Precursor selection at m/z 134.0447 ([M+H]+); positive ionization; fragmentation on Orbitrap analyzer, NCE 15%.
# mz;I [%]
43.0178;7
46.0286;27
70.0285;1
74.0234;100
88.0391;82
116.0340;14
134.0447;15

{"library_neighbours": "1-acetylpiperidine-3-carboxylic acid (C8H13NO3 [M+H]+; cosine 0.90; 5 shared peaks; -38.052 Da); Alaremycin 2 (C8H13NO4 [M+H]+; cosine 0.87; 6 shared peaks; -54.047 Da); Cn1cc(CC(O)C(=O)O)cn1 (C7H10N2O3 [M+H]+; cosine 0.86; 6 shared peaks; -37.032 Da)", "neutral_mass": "133.0375", "candidate_formulas": "C4H7NO4 (-0.6 ppm)", "formula": "C4H7NO4", "precursor_ion": "C4H8NO4+", "fragments": "88.0391 C3H6NO2+; 74.0234 C2H4NO2+; 46.0286 CH4NO+", "rdbe": "2", "class": "Organic acids and derivatives > Carboxylic acids and derivatives > Amino acids, peptides, and analogues", "np_class": "Amino acids and Peptides > Small peptides > Aminoacids", "smiles": "NC(CC(=O)O)C(=O)O", "reported_from": "Caenorhabditis elegans, Homo sapiens, Escherichia coli, among others"}
